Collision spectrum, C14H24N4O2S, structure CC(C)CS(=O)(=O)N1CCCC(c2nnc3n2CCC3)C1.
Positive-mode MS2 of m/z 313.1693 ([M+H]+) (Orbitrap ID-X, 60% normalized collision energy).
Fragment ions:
110.071 662
136.086 999
164.118 678
